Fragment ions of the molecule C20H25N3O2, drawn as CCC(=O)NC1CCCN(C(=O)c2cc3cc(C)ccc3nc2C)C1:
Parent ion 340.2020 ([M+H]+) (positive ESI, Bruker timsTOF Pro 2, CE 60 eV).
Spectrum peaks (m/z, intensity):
above 30% of base peak:
129.071; 156.082 [C11H10N+]
5-30%:
115.055; 116.050; 127.055 [C10H7+]; 128.063; 141.058 [C10H7N+]; 154.065 [C11H8N+]; 158.096 [C11H12N+]; 184.076 [C12H10NO+]
below 5%:
89.039; 140.050 [C10H6N+]; 143.074 [C10H9N+]; 186.092 [C12H12NO+]
CCS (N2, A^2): 182.5
